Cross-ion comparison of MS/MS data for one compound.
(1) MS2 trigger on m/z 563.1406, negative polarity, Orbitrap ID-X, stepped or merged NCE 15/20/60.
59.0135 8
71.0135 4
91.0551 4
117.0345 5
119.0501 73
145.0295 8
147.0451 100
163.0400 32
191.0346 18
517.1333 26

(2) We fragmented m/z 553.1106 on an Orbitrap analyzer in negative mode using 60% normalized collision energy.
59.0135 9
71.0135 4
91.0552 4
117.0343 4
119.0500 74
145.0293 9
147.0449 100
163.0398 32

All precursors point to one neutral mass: 518.1424 from 563.1406 as [M+HCOO]-; 518.1412 from 553.1106 as [M+Cl]-.
- Molecular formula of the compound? C25H26O12
- Major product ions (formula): from the [M+Cl]- precursor, 163.0398 C9H7O3-, 147.0449 C9H7O2-, 145.0293 C9H5O2-, 119.0500 C8H7O-, 59.0135 C2H3O2-
- Class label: Cinnamic acids and derivatives
- What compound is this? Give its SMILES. O=C(C=Cc1ccc(O)cc1)OCC1=CC2OC(=O)C3=COC(OC4OC(CO)C(O)C(O)C4O)C1C32
- Library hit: 10-O-Coumaroyl-10-O-deacetylasperuloside
- Reported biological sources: Daphniphyllum himalense, Daphniphyllum himalaense, Daphniphyllum angustifolium
